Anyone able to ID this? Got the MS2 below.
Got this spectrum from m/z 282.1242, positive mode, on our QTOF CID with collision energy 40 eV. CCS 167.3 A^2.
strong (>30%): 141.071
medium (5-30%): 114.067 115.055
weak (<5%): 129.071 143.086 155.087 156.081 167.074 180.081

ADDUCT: [M+H]+
NEUTRAL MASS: 281.1164
PRECURSOR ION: C16H16N3O2+
FRAGMENTS: 143.086 C11H11+; 141.071 C11H9+; 114.067 C4H8N3O+
FORMULA: C16H15N3O2
RDBE: 11
GROUPS: amide; benzene ring
SMILES: C(c1ccc2ccccc2c1)c1nc(CC(=O)NC)no1
